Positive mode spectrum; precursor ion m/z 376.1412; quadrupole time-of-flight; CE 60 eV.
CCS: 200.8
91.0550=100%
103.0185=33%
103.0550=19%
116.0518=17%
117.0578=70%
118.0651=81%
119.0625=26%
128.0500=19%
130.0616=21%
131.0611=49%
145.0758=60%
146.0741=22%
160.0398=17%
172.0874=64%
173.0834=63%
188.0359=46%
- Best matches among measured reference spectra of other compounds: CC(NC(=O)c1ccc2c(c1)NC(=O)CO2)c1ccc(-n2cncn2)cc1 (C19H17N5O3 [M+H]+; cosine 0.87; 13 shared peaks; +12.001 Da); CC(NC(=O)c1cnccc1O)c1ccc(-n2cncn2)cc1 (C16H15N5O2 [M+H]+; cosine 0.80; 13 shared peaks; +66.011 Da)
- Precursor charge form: [M+H]+
- MONOISOTOPIC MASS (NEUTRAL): 375.1331
- Neutral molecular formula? C20H17N5O3
- What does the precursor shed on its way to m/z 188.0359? C10H12N4
- Indicative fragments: 91.0550 = benzyl/tropylium
- In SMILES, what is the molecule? CC(NC(=O)c1ccc2c(c1)C(=O)N(C)C2=O)c1ccc(-n2cncn2)cc1
